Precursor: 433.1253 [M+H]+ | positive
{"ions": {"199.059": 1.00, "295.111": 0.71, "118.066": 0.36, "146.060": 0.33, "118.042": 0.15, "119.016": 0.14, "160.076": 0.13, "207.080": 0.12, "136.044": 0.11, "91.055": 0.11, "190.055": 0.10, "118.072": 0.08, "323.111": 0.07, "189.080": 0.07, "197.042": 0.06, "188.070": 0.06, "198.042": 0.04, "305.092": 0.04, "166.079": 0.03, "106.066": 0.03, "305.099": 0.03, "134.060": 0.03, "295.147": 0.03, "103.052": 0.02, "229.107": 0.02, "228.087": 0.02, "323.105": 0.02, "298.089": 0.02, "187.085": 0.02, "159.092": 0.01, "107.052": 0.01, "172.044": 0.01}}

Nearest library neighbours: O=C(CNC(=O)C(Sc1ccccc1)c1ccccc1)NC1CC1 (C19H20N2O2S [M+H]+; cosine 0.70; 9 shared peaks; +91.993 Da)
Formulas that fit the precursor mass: C21H24N2O4S2 (+0.6 ppm), C14H21FN8O3S2 (+4.2 ppm), C18H20N6O5S (-8.3 ppm), C14H16F4N10S (-8.3 ppm); 274 CHNOPSFCl formulas within 10 ppm
Which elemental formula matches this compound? C21H24N2O4S2
Substance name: N-(1,1-dioxo-1lambda6-thiolan-3-yl)-3-[2-phenyl-2-(phenylsulfanyl)acetamido]propanamide
Structure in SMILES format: O=C(CCNC(=O)C(Sc1ccccc1)c1ccccc1)NC1CCS(=O)(=O)C1
Instrument: Bruker timsTOF Pro 2
Collision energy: 40 eV
CCS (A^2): 204.4
